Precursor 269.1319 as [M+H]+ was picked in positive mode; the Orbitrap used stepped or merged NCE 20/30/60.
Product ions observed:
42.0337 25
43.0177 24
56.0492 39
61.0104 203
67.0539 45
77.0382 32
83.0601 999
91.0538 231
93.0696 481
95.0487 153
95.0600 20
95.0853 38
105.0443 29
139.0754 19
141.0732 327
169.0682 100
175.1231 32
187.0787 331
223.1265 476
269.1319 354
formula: C13H20N2O2S
fragments: 223.1265 C12H19N2S+, 187.0787 C9H15O2S+, 141.0732 C8H13S+, 93.0696 C7H9+, 83.0601 C4H7N2+
smiles: CSCC1CCC(C(=O)O)(n2cc(C)cn2)CC1
